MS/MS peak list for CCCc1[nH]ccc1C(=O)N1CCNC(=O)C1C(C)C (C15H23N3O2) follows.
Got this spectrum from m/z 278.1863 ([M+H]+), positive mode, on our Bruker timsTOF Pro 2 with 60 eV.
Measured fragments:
- strong (over 30%): 79.0424 [C5H5N+],80.0498 [C5H6N+],93.0580 [C6H7N+],107.0370 [C6H5NO+],108.0814 [C7H10N+],136.0761 [C8H10NO+]
- medium (5 to 30%): 91.0549 [C7H7+],106.0654 [C7H8N+],107.0728 [C7H9N+],118.0658 [C8H8N+]
- weak (up to 5%): 92.0496 [C6H6N+]
CCS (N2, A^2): 164.3
